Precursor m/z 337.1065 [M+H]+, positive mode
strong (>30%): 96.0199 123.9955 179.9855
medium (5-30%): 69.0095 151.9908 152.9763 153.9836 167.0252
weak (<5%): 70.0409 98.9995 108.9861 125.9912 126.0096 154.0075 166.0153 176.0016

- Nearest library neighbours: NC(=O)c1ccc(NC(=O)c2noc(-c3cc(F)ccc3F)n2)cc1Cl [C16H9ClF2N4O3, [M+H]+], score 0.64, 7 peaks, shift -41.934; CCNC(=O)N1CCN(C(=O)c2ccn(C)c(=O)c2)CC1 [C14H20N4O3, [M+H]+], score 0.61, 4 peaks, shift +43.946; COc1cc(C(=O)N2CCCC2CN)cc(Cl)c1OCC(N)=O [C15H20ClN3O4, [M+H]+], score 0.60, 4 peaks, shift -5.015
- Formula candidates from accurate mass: C15H17ClN4O3 (+0.9 ppm), C10H20ClF3N4OS (-1.8 ppm), C7H22Cl2N8OS (-6.6 ppm); 92 CHNOPSFCl formulas within 10 ppm
- State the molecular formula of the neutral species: C15H17ClN4O3
- Precursor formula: C15H18ClN4O3+
- Peak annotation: 153.9836 C7H3ClO2+; 152.9763 C7H2ClO2+; 151.9908 C7H3ClNO+; 123.9955 C6H3ClN+; 96.0199 C3H2N3O+
- Canonical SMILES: COC(=O)c1cc(NC(=O)c2ncn(C(C)(C)C)n2)ccc1Cl
- MS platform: Bruker timsTOF Pro 2
- Energy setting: 60 eV
- CCS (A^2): 274.1
